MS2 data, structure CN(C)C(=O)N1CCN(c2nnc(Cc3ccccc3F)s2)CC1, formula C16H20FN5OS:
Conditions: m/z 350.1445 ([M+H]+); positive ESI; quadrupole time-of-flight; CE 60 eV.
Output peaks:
MZ: 72.045 | rel: 51 | assignment: C3H6NO+; MZ: 83.029 | rel: 4; MZ: 109.046 | rel: 100 | assignment: C7H6F+; MZ: 134.041 | rel: 3; MZ: 135.049 | rel: 8; MZ: 193.024 | rel: 3 | assignment: C9H6FN2S+; MZ: 236.066 | rel: 3 | assignment: C11H11FN3S+
